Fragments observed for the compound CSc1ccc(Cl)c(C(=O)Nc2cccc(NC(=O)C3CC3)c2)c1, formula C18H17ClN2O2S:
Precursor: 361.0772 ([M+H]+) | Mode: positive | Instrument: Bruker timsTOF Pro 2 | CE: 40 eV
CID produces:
184.9828[1000] 156.9876[176] 293.0519[168] 110.0607[137] 343.0667[66] 275.0415[66] 121.0116[61] 122.0189[34] 135.0568[30] 159.0035[23]
Ion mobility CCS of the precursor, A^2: 187.6
